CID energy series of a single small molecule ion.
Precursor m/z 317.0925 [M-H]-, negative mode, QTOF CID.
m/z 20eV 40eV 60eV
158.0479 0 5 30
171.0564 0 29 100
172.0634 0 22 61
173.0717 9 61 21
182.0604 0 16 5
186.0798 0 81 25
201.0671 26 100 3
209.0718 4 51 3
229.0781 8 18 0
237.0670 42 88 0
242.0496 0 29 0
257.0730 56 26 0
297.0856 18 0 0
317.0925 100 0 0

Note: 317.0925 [C14H13F4N2O2-] is the top peak at low CE, replaced by 171.0564 [C10H7N2O-] once the energy is high.
Major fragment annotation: 297.0856 C14H12F3N2O2-; 257.0730 C14H10FN2O2-; 229.0781 C13H10FN2O-; 201.0671 C11H9N2O2-; 186.0798 C11H10N2O-; 173.0717 C10H9N2O-; 171.0564 C10H7N2O-
What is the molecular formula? C14H14F4N2O2
SMILES: CCc1ccc2nc(COCC(F)(F)C(F)F)[nH]c(=O)c2c1
